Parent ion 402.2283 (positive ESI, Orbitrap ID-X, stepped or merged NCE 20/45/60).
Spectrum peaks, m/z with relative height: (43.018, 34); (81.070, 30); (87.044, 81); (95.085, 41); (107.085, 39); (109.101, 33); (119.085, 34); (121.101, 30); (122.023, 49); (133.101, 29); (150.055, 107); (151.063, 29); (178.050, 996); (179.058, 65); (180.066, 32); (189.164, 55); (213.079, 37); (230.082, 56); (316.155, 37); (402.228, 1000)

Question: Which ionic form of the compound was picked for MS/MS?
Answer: [M+H]+
Question: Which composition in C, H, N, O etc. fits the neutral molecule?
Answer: C23H31NO5
Question: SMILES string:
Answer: CC1CCC2C(C)(C)C(O)C(O)CC2(C)C12Cc1c(O)cc3c(c1O2)CNC3=O
Question: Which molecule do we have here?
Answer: Chartarlactam J
Question: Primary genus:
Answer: Stachybotrys
